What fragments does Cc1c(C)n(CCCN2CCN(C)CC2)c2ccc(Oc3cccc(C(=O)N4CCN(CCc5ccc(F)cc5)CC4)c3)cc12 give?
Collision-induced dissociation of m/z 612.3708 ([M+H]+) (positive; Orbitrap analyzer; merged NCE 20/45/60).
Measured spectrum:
major [30-100%]:
252.1388, 113.1073, 278.1183, 280.1338, 70.0650, 98.0838, 612.3704
moderate [5-30%]:
141.1387, 250.1231, 111.0916, 139.1230, 159.1043
